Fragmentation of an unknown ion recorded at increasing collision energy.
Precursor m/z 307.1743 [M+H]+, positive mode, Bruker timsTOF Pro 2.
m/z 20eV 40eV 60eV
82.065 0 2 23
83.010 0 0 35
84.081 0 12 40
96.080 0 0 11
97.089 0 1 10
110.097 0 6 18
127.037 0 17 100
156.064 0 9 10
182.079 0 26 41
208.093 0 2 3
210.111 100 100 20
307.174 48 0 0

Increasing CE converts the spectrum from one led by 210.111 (C9H15F3NO+) to one led by 127.037 (C4H6F3O+).
Question: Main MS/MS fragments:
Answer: 210.111 C9H15F3NO+, 182.079 C7H11F3NO+, 156.064 C5H9F3NO+, 127.037 C4H6F3O+, 110.097 C7H12N+, 96.080 C6H10N+, 84.081 C5H10N+, 83.010 C2H2F3+
Question: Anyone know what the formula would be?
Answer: C13H21F3N4O
Question: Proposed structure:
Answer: Cc1nc(C)n(C2CCCN(CCOCC(F)(F)F)C2)n1
Question: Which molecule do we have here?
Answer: 3-(3,5-dimethyl-1H-1,2,4-triazol-1-yl)-1-[2-(2,2,2-trifluoroethoxy)ethyl]piperidine
